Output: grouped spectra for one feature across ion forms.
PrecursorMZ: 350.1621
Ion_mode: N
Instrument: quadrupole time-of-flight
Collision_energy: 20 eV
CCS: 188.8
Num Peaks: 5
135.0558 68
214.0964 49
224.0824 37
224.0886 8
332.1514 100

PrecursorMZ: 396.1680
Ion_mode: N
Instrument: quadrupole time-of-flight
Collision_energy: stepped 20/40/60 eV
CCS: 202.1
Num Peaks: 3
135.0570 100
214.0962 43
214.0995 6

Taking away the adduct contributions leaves 351.1694 from 350.1621 as [M-H]-, 351.1698 from 396.1680 as [M+HCOO]-.
1. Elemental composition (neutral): C19H21N5O2
2. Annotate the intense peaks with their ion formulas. from the [M+HCOO]- precursor, 214.0995 C12H12N3O-, 135.0570 C7H7N2O-
3. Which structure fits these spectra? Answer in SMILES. n1cccn1C1C(O)CC1NC(=O)c1cnn(Cc2ccccc2)c1C
